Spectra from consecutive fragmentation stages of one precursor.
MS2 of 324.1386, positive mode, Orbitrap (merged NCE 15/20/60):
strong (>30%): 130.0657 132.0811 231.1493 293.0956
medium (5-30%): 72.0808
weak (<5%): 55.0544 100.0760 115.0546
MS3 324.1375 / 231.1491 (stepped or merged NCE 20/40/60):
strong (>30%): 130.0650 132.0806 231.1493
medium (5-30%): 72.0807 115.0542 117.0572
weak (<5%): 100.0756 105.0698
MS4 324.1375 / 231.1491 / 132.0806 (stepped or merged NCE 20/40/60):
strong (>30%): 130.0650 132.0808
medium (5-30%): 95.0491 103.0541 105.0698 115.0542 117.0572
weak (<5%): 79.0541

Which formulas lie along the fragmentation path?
C15H22N3O3S+, minus CH3NO2S gives C14H19N2O+, minus C5H9NO gives C9H10N+
Adduct: [M+H]+
Formula: C15H21N3O3S
Smiles: CNS(=O)(=O)N1Cc2ccccc2CC1C(=O)N1CCCC1
Name: N-methyl-3-(pyrrolidine-1-carbonyl)-1,2,3,4-tetrahydroisoquinoline-2-sulfonamide
